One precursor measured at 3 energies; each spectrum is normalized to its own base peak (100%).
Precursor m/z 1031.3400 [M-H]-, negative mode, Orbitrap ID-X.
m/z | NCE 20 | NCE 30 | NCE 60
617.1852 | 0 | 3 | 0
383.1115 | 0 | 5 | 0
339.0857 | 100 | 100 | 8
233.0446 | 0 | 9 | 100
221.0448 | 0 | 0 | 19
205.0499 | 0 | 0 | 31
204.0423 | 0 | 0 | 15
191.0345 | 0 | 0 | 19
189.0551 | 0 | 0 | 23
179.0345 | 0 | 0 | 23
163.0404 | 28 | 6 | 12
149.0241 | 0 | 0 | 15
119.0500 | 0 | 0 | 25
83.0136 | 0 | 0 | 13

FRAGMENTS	205.0499 C11H9O4-, 204.0423 C11H8O4-, 189.0551 C11H9O3-, 179.0345 C9H7O4-, 163.0404 C9H7O3-, 119.0500 C8H7O-, 83.0136 C4H3O2-
FORMULA	C49H60O24
SMILES	CC(=O)OC1C(OC2C(C)OC(Oc3cc(O)c(C4OCC(O)C(O)C4OC4OC(C)C(O)C(O)C4O)c(O)c3C(=O)CCc3ccc(O)cc3)C(OC(=O)C=Cc3ccc(O)cc3)C2O)OC(C)C(O)C1O
